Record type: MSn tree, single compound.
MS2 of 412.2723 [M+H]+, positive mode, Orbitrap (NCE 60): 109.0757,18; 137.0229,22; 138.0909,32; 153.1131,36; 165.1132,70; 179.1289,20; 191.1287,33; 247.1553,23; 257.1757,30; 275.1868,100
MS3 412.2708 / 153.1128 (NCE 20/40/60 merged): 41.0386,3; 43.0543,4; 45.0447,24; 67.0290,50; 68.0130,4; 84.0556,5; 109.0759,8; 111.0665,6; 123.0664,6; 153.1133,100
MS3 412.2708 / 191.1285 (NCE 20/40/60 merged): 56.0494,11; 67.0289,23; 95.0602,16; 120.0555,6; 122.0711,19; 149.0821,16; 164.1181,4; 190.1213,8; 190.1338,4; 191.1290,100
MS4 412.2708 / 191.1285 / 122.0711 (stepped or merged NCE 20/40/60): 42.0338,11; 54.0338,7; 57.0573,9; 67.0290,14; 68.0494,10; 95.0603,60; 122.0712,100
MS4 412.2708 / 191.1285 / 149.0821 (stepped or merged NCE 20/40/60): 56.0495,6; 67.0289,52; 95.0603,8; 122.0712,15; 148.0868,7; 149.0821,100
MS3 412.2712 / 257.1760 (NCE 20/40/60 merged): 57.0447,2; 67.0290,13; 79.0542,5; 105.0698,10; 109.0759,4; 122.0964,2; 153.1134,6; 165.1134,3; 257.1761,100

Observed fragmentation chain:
C23H34N5O2+, minus C16H21NO2 gives C7H13N4+
C23H34N5O2+, minus C13H19NO2 gives C10H15N4+, minus C4H7N gives C6H8N3+
C23H34N5O2+, minus C13H19NO2 gives C10H15N4+, minus C3H6 gives C7H9N4+
C23H34N5O2+, minus C8H13NO2 gives C15H21N4+
{"formula": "C23H33N5O2", "smiles": "CCCNc1cc(N2CCC(CCC(=O)Nc3ccc(OCC)cc3)CC2)ncn1"}
